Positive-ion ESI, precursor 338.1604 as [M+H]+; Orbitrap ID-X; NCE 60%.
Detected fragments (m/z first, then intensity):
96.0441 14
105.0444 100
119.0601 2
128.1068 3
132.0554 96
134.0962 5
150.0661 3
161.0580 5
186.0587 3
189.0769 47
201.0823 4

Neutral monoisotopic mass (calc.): 337.1539. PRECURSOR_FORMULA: C18H20N5O2+. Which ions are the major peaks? 189.0769 C9H9N4O+, 134.0962 C9H12N+. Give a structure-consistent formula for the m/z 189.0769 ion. C9H9N4O+. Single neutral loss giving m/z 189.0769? C9H11NO. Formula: C18H19N5O2. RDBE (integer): 12. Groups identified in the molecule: amide, benzene ring, pyridine. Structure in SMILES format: c1cccc(-c2nn(CC(=O)Nc3cccc(C)c3C)c(=O)n2C)n1.
